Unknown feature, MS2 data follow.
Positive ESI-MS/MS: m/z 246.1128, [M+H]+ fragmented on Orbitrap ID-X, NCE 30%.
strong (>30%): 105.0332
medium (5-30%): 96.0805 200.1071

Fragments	200.1071 C13H14NO+; 105.0332 C7H5O+; 96.0805 C6H10N+
Diagnostic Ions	105.0332 = benzoyl
Formula	C14H15NO3
Rdbe	8
Smiles	O=C(O)C1C2CCC(C2)N1C(=O)c1ccccc1
